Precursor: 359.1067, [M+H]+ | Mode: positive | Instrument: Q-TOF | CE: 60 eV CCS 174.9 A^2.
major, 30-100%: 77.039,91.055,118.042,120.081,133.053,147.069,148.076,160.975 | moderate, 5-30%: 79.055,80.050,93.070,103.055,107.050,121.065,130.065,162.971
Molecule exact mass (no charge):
358.0987
Which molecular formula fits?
C18H18N2O4S
Inferred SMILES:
Cc1ccc2c(c1)OCCN2S(=O)(=O)c1ccc2c(c1)C(=O)NCC2
